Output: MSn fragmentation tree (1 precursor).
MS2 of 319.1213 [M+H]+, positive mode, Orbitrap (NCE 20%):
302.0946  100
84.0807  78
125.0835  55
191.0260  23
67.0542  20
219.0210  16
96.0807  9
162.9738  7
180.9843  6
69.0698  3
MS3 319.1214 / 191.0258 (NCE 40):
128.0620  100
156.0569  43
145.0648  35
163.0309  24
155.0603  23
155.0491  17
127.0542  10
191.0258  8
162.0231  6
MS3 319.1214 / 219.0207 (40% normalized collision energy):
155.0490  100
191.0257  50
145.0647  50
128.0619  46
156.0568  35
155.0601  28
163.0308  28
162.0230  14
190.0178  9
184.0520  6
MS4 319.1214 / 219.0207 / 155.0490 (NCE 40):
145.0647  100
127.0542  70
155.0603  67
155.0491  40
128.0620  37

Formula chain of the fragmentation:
C17H20ClN2O2+, minus C6H12N2O gives C11H8ClO+
C17H20ClN2O2+, minus C5H12N2 gives C12H8ClO2+, minus CHClO gives C11H7O+
Write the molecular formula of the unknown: C17H19ClN2O2. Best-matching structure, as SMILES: c1cccc2c(OCC(=O)NCC(N)C3CC3)ccc(Cl)c12.
